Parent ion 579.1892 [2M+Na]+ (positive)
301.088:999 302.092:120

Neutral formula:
C10H13F3N4O2
PRECURSOR_FORMULA:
C20H26F6N8NaO4+
MS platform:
Bruker timsTOF Pro 2
CE:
20/40/60 eV combined
Collision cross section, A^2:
239.0
